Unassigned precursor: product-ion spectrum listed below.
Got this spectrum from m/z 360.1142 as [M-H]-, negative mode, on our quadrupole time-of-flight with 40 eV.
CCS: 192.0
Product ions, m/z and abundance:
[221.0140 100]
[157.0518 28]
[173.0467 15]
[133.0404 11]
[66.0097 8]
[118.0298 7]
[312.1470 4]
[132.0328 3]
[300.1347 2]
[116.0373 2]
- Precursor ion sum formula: C16H18N5O3S-
- Elemental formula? C16H19N5O3S
- Total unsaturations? 10
- Structure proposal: O=S1(=O)Nc2nc(C(=O)NC3CCC(C)CC3)nn2-c2ccccc21
